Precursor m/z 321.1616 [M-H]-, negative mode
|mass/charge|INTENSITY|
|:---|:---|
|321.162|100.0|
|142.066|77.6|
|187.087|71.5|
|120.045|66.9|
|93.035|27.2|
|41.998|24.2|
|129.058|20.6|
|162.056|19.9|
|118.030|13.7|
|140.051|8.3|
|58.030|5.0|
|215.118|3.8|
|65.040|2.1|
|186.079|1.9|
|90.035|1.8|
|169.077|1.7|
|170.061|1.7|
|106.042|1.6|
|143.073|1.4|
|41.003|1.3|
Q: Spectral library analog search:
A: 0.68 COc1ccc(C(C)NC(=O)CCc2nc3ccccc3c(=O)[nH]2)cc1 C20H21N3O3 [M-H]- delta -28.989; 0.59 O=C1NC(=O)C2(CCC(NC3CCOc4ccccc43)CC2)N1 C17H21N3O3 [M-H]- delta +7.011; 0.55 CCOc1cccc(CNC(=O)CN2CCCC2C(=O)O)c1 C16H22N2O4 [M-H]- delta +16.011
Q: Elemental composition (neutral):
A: C20H22N2O2
Q: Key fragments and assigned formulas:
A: 187.087 C11H11N2O-; 162.056 C9H8NO2-; 142.066 C10H8N-; 129.058 C9H7N-; 120.045 C7H6NO-; 118.030 C7H4NO-; 93.035 C6H5O-; 41.998 CNO-
Q: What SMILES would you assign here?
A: CCOc1ccc(CNC(=O)CCc2cccc3[nH]ccc23)cc1
Q: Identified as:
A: N-[(4-ETHOXYPHENYL)METHYL]-3-(1H-INDOL-4-YL)PROPANAMIDE
Q: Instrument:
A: Orbitrap ID-X, MSn scans merged into one pseudo-MS2
Q: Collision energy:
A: NCE 20/40/45/60 merged
